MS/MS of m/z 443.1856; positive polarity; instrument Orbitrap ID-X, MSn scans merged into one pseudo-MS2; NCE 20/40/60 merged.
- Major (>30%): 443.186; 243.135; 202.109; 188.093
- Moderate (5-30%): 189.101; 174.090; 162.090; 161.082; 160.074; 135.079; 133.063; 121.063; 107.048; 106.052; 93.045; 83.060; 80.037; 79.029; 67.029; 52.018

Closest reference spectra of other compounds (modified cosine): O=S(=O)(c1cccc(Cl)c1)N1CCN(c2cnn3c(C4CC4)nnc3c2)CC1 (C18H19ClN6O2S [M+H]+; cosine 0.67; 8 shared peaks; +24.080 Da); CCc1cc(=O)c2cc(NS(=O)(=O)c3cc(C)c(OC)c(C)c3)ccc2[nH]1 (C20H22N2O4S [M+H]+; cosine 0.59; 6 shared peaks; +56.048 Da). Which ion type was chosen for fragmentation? [M+H]+. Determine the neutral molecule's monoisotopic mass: 442.1787. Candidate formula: C21H26N6O3S. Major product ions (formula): 243.135 C12H15N6+, 202.109 C10H12N5+, 188.093 C9H10N5+. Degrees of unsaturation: 12. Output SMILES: COc1cc(S(=O)(=O)N2CCN(c3cc(-n4ccnc4C)ncn3)CC2)c(C)cc1C.
